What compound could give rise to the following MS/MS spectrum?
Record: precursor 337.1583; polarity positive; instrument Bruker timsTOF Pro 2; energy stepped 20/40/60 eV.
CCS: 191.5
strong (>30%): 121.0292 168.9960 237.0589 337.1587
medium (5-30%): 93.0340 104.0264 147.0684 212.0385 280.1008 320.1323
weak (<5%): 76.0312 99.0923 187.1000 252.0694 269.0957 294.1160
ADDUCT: [M+H]+
NEUTRAL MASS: 336.1508
PRECURSOR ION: C17H25N2O3S+
FRAGMENTS: 280.1008 C14H18NO3S+, 237.0589 C12H13O3S+, 168.9960 C7H5O3S+, 104.0264 C7H4O+, 93.0340 C6H5O+
FORMULA: C17H24N2O3S
RDBE: 7
GROUPS: amide; secondary amine; benzene ring; piperazine
SMILES: CC1CNCCN1C(=O)c1ccc(S(=O)(=O)C2CCCC2)cc1
NAME: 1-[4-(cyclopentanesulfonyl)benzoyl]-2-methylpiperazine
